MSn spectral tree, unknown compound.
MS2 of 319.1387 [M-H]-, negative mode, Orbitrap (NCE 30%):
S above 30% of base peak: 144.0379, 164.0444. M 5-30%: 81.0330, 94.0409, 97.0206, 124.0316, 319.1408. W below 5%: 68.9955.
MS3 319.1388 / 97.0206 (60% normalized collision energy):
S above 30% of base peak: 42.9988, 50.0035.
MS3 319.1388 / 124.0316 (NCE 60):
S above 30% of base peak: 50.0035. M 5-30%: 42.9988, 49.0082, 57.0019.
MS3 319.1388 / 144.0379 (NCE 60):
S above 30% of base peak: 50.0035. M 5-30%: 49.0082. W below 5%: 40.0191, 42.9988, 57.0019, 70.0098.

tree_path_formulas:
C13H18F3N4O2-, minus C8H15F2NO2 gives C5H3FN3-
C13H18F3N4O2-, minus C8H14FNO2 gives C5H4F2N3-
{"formula": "C13H19F3N4O2", "smiles": "CC1(C)CC(NC(=O)Nc2cnn(CC(F)(F)F)c2)CCO1"}
